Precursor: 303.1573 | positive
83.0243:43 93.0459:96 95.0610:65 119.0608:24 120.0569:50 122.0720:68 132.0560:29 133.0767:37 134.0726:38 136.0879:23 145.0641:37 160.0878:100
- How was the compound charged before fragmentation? [M+H]+
- Formula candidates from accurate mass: C9H21F3N6S (-0.1 ppm), C14H18N6O2 (+3.0 ppm), C19H20F2O (+6.0 ppm), C7H23FN8S2 (+9.6 ppm), C11H19F5N4 (-9.8 ppm); 30 CHNOPSFCl formulas within 10 ppm
- Neutral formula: C14H18N6O2
- Fragmentation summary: 160.0878 C9H10N3+, 122.0720 C6H8N3+, 93.0459 C5H5N2+
- Tentative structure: CC(=O)NC1(c2nc(C)no2)CCN(c2nccnc2C)C1
- Which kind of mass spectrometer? Bruker timsTOF Pro 2
- CE: 60 eV
- CCS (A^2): 172.5
